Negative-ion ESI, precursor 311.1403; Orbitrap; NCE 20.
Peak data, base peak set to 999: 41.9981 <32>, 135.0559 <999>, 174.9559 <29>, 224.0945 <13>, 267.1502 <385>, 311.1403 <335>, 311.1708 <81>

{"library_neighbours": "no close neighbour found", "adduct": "[M-H]-", "candidate_formulas": "C18H20N2O3 (+0.6 ppm), C16H22F2N2S (+1.3 ppm), C12H21N6O2P (+3.9 ppm); 19 CHNOPSFCl formulas within 5 ppm", "formula": "C18H20N2O3", "fragments": "267.1502 C17H19N2O-; 135.0559 C7H7N2O-; 41.9981 CNO-", "diagnostic_ions": "41.9981 = cyanate", "smiles": "Cc1ncc(C(=O)O)cc1C(=O)NCc1ccc(C(C)C)cc1"}
